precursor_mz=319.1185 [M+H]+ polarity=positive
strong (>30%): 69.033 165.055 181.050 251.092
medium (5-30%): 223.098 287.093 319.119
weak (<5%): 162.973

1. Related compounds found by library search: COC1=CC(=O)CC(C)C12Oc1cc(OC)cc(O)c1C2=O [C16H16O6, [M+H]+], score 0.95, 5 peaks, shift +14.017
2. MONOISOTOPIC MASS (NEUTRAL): 318.1103
3. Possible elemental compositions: C10H18N6O4S (+0.6 ppm), C17H18O6 (+2.8 ppm), C12H19ClF4N2O (-3.1 ppm), C11H11FN10O (+3.4 ppm), C15H23FO2S2 (-3.5 ppm); 32 CHNOPSFCl formulas within 5 ppm
4. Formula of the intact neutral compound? C17H18O6
5. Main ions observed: 287.093 C16H15O5+; 251.092 C13H15O5+; 181.050 C9H9O4+; 165.055 C9H9O3+; 69.033 C4H5O+
6. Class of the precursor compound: Organoheterocyclic compounds > Benzofurans
7. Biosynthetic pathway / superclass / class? Polyketides / Aromatic polyketides
8. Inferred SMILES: COC1=CC(=O)CC(C)C12Oc1cc(OC)cc(OC)c1C2=O
9. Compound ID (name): Dechlorogriseofulvin
10. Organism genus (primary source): Penicillium
11. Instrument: Orbitrap ID-X
12. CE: NCE 30%
